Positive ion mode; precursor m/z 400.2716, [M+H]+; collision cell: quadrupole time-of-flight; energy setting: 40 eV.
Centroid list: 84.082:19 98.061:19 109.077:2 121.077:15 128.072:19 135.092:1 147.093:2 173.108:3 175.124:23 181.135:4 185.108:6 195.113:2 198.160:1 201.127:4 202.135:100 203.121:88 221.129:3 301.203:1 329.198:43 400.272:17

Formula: C22H33N5O2
Smiles: Cc1ccc(N2CCC(C(=O)NC3CCCN(C(=O)N4CCCC4)C3)CC2)nc1
